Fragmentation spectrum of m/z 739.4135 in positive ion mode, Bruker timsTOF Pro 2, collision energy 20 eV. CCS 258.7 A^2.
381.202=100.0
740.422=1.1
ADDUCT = [2M+Na]+
FORMULA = C18H26N6O2
